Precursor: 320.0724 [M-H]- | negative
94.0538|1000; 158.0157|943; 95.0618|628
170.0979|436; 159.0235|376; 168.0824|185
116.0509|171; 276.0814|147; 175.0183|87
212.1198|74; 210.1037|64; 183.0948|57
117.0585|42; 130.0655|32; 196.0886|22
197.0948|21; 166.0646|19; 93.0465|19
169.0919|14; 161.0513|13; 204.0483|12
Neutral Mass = 321.0783
Candidate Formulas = C8H17F2N3O6S (-2.9 ppm), C14H15N3O4S (+4.2 ppm), C17H12ClN5 (+4.8 ppm), C11H11N7O5 (-7.8 ppm); 74 CHNOPSFCl formulas within 10 ppm
Formula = C14H15N3O4S
Groups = carboxylic acid, aniline nitrogen, sulfonamide, benzene ring, pyrazole
Smiles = Cc1c(S(=O)(=O)N2CCc3cccc(C(=O)O)c32)cnn1C
Name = 1-[(1,5-dimethyl-1H-pyrazol-4-yl)sulfonyl]-2,3-dihydro-1H-indole-7-carboxylic acid
Instrument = Bruker timsTOF Pro 2
Collision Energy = 40 eV
Ccs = 175.8
